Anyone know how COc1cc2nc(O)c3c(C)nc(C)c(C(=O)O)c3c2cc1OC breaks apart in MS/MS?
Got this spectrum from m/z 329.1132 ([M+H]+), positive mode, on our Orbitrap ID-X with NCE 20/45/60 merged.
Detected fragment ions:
SHORT: m/z 223.0867 239.0813 240.0893 297.0873
MEDIUM: m/z 212.0944 241.0971 267.0761 268.0842 269.0920 285.0870 313.0820 314.0900
TALL: m/z 329.1132
